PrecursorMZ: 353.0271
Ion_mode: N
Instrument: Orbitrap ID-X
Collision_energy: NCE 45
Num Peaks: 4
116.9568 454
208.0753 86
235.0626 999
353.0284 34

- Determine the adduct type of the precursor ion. [M-H]-
- Elemental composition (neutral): C17H11ClN4OS
- What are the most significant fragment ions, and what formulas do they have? 235.0626 C13H7N4O-; 208.0753 C12H8N4-; 116.9568 C4H2ClS-
- Inferred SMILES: O=C(Nc1ccc(-c2nc3ccncc3[nH]2)cc1)c1cc(Cl)cs1
